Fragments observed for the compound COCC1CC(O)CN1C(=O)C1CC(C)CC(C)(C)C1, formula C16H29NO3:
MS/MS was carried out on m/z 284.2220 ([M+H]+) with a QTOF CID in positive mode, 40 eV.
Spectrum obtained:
+, 0-5%: 130.0864
++, 5-30%: 69.0714, 80.0508, 82.0661, 114.0924, 125.1332
+++, 30-100%: 83.0868, 100.0768, 132.1028, 252.1971
CCS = 171.9
